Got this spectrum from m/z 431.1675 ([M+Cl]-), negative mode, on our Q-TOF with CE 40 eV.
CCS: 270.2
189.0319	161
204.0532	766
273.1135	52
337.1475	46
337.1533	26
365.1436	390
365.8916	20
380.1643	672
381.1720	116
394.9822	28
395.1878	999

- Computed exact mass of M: 396.1973
- Possible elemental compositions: C11H28ClF3N8O2 (+1.3 ppm), C19H26F2N4O3 (+2.0 ppm), C14H27ClF2N8O (+4.2 ppm), C13H29ClN8O4 (-4.9 ppm); 79 CHNOPSFCl formulas within 10 ppm
- What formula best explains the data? C19H26F2N4O3
- In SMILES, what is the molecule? C1CN(Cc2nc3cc(OC)c(OC)cc3c(=O)[nH]2)CC(CC)N1CC(F)F
